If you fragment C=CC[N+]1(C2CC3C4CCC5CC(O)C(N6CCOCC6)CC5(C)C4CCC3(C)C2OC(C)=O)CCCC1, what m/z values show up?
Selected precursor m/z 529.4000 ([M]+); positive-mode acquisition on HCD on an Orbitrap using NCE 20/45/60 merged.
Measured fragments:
# +++ (> 30 %)
70.0651 [C4H8N+] / 112.1122 [C7H14N+] / 529.4005 [C32H53N2O4+]
# ++ (5–30 %)
100.0759 [C5H10NO+] / 88.0758 [C4H10NO+] / 487.3548 [C29H47N2O4+] / 358.2750 [C23H36NO2+] / 86.0601 [C4H8NO+]
